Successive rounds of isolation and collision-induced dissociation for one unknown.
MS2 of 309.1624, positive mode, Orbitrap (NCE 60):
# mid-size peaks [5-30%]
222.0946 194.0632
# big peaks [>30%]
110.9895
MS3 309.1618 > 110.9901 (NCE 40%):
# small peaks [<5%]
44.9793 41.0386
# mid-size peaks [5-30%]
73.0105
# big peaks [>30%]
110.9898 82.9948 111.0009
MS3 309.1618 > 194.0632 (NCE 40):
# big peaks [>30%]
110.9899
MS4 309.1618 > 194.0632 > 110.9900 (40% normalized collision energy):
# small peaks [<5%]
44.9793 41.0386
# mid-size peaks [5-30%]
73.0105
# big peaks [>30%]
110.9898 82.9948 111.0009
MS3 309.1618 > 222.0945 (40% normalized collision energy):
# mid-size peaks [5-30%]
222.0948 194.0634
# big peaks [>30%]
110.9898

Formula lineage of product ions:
C16H25N2O2S+ -(C11H22N2O)-> C5H3OS+
C16H25N2O2S+ -(C6H13NO)-> C10H12NOS+ -(C5H9N)-> C5H3OS+
C16H25N2O2S+ -(C4H9NO)-> C12H16NOS+
Which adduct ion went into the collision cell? [M+H]+. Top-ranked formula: C16H24N2O2S. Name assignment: 4-{2-[1-(THIOPHENE-3-CARBONYL)PIPERIDIN-2-YL]ETHYL}MORPHOLINE. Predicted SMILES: O=C(c1ccsc1)N1CCCCC1CCN1CCOCC1.
